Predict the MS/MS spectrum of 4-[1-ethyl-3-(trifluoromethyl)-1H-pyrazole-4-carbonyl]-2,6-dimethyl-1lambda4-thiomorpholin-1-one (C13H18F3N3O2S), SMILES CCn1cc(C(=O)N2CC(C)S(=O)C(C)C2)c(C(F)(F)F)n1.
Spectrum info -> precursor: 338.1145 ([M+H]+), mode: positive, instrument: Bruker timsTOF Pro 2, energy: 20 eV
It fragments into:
MZ	Height
130.069	23
191.043	100
228.094	6
248.101	18
318.109	20
320.105	2
338.114	21
Collision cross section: 172.6
